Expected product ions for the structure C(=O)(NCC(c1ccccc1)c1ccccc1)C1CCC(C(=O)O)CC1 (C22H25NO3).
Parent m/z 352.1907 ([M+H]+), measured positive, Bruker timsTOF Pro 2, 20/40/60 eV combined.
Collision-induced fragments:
pic 81.0700 intensité 613
pic 103.0547 intensité 562
pic 127.0757 intensité 179
pic 165.0706 intensité 432
pic 166.0779 intensité 559
pic 181.1019 intensité 999
pic 198.1282 intensité 368
pic 352.1914 intensité 901
